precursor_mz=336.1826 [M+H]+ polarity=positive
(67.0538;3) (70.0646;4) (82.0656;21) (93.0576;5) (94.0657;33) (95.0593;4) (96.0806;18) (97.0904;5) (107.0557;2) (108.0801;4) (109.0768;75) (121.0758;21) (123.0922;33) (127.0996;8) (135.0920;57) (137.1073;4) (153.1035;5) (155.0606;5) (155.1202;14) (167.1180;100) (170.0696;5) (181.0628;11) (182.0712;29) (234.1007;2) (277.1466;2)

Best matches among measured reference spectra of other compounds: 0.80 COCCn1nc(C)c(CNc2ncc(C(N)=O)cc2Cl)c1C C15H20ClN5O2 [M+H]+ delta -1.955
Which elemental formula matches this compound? C19H21N5O
PRECURSOR_FORMULA: C19H22N5O+
Major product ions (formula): 167.1180 C9H15N2O+, 135.0920 C8H11N2+, 109.0768 C6H9N2+
SMILES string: COCCn1nc(C)c(CNc2cc(C#N)nc3ccccc23)c1C
Instrument: Bruker timsTOF Pro 2
Energy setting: 40 eV
CCS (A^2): 181.1
